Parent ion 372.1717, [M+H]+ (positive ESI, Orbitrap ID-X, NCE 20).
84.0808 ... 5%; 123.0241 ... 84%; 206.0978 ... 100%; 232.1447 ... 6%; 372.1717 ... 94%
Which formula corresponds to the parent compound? C20H22FN3O3. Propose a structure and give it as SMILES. O=C(NC1CCN(C(=O)c2ccccc2F)CC1)c1onc2c1CCCC2.
